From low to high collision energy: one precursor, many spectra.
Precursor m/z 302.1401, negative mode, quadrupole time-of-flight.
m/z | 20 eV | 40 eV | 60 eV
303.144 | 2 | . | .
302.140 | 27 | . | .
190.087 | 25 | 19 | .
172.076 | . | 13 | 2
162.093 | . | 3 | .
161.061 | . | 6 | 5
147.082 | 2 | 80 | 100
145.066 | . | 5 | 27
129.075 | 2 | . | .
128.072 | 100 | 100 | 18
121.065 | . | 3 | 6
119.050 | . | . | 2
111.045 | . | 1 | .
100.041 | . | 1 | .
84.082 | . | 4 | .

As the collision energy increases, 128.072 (C6H10NO2-) gives way to 147.082 (C10H11O-) as the dominant ion.
Adduct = [M-H]-
Fragments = 190.087 C11H12NO2-; 172.076 C11H10NO-; 147.082 C10H11O-; 145.066 C10H9O-; 128.072 C6H10NO2-
Formula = C17H21NO4
Smiles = Cc1cc2c(cc1C)C(C(=O)NC1(CC(=O)O)CCC1)CO2
